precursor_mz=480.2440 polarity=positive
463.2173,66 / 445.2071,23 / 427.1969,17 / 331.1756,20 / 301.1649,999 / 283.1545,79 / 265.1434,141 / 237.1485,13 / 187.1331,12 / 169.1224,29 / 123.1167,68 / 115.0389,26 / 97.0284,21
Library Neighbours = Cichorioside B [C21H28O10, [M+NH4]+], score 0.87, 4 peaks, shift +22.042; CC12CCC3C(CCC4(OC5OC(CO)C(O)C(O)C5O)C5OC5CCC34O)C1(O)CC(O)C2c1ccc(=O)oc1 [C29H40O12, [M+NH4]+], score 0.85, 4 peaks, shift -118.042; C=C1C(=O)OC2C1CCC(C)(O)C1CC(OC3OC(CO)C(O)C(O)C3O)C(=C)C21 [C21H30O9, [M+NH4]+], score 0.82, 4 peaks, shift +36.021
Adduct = [M+NH4]+
Candidate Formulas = C21H34O11 (+0.1 ppm), C23H31FN4O3S (+0.2 ppm), C27H36Cl2O2 (+2.0 ppm), C22H36ClFN2O3S (-3.8 ppm), C22H36Cl2F4O (+4.8 ppm); 97 CHNOPSFCl formulas within 5 ppm
Formula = C21H34O11
Fragments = 463.2173 C21H35O11+, 301.1649 C15H25O6+, 283.1545 C15H23O5+, 265.1434 C15H21O4+
Rdbe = 5
Instrument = Orbitrap ID-X
Collision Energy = 15% (normalized)
